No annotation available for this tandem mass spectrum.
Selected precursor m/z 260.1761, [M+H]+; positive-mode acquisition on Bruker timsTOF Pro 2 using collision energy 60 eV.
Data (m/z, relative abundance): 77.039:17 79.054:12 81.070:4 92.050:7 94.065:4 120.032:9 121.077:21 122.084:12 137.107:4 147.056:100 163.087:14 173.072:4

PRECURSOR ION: C15H22N3O+
FRAGMENTS: 163.087 C9H11N2O+; 147.056 C8H7N2O+; 122.084 C7H10N2+; 121.077 C7H9N2+; 120.032 C6H4N2O+; 92.050 C6H6N+; 79.054 C6H7+; 77.039 C6H5+
FORMULA: C15H21N3O
GROUPS: amide, primary amine, pyridine
SMILES: CC(C)c1ccc(NC(=O)C2CC(N)C3CC23)cn1
